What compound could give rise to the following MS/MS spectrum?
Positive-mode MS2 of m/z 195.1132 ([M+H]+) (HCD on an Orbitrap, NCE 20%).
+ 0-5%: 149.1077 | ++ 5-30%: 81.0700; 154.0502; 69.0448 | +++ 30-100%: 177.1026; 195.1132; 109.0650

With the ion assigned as [M+H]+, the free molecule has mass 195.1132 - 1.0073 = 194.1059.
Formula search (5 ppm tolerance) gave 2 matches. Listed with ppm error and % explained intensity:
C10H14N2O2 +2.0 ppm, 93%
C7H15FN2O3 -3.8 ppm, 0%
The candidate C10H14N2O2 wins on explained fragment intensity; error +2.0 ppm, RDBE 5.
Candidate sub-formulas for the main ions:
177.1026 C10H13N2O+, loss of water (H2O)
109.0650 C7H9O+, loss of C3H6N2O
81.0700 C6H9+, loss of C4H6N2O2
69.0448 C3H5N2+, loss of C7H10O2
Parts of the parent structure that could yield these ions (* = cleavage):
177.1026 *C(=O)C1CCCCC1n1cccn1
109.0650 *C(=O)C1CCCCC1*
81.0700 *C1CCCCC1*
69.0448 *n1cccn1
Matched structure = 2-(1H-pyrazol-1-yl)cyclohexane-1-carboxylic acid, C10H14N2O2, O=C(O)C1CCCCC1n1cccn1
